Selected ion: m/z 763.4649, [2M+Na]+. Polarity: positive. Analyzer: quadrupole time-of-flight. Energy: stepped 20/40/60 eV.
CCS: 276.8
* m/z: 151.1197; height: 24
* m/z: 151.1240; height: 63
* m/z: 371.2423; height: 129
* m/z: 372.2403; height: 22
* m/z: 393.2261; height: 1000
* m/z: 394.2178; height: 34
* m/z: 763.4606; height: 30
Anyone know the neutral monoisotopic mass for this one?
370.2369
State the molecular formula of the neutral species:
C21H30N4O2
Formula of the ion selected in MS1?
C42H60N8NaO4+
What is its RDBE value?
9
Translate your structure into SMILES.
CCC(NC(=O)N1CCC(c2ccc(OC)cc2)C1)c1c(C)nn(C)c1C
